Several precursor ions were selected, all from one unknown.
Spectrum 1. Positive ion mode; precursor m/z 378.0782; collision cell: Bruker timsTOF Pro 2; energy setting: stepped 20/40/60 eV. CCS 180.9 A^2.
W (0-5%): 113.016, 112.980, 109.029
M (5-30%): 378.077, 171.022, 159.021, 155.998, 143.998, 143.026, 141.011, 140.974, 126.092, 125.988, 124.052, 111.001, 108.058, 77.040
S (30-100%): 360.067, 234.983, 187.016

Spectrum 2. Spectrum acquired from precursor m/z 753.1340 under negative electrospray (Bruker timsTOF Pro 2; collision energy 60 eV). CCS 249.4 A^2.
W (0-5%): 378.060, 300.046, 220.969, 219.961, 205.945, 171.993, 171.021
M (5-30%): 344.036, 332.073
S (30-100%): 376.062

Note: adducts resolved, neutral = 377.0709 from 378.0782 as [M+H]+; 377.0706 from 753.1340 as [2M-H]-.
Q: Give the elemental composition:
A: C15H20ClNO6S
Q: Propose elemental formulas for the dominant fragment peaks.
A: from the [2M-H]- precursor, 376.062 C15H19ClNO6S-; 344.036 C14H15ClNO5S-; 332.073 C14H19ClNO4S-
Q: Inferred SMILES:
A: COc1cc(OC)c(S(=O)(=O)N2CCCC(CC(=O)O)C2)cc1Cl
